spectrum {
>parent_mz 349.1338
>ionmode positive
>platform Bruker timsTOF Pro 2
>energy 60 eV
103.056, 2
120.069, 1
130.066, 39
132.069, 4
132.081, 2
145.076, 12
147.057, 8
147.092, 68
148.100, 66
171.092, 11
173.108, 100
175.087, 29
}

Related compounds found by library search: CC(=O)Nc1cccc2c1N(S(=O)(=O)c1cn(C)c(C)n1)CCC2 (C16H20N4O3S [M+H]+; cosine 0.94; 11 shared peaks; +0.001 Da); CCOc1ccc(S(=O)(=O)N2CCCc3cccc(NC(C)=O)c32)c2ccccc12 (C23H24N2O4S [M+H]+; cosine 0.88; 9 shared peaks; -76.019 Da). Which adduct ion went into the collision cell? [M+H]+. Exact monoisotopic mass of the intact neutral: 348.1256. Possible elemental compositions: C14H27Cl2FO4 (-1.5 ppm), C16H20N4O3S (+2.6 ppm), C14H22FN2O5P (+4.3 ppm), C15H23Cl2FN4 (-5.3 ppm); 87 CHNOPSFCl formulas within 10 ppm. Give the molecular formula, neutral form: C16H20N4O3S. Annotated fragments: 175.087 C10H11N2O+; 173.108 C11H13N2+; 148.100 C9H12N2+; 147.092 C9H11N2+; 130.066 C9H8N+. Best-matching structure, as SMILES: CCn1cc(S(=O)(=O)N2CCCc3cccc(NC(C)=O)c32)cn1.
